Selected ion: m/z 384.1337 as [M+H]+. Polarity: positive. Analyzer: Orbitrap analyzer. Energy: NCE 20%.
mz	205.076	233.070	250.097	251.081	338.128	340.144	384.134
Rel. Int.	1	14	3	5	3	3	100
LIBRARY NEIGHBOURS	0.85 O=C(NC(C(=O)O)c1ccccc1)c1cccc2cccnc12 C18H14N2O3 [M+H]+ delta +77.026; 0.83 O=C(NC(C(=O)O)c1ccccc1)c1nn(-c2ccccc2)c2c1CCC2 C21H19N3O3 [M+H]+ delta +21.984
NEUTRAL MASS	383.1270
FORMULA	C23H17N3O3
SMILES	O=C(NC(C(=O)O)c1ccccc1)c1cc(-c2ccccn2)nc2ccccc12
